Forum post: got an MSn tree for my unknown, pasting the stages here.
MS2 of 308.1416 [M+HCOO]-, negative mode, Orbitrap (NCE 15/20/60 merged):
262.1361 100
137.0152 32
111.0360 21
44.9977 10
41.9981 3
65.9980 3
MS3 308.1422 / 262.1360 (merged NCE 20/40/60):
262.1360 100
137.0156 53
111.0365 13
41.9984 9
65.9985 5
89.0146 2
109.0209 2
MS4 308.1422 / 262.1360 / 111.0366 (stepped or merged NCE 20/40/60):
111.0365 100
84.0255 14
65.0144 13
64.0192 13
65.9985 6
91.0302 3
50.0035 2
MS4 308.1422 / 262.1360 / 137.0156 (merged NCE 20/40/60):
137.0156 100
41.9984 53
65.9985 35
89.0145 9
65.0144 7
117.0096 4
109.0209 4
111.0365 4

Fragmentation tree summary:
C15H19FN3O3-, minus CH2O2 gives C14H17FN3O-, minus C9H13NO gives C5H4FN2-
C15H19FN3O3-, minus CH2O2 gives C14H17FN3O-, minus C8H15N gives C6H2FN2O-
Formula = C14H18FN3O
Smiles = O=C(Nc1ccc(F)nc1)N1CC2CCCC(C2)C1
Name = N-(6-fluoropyridin-3-yl)-3-azabicyclo[3.3.1]nonane-3-carboxamide
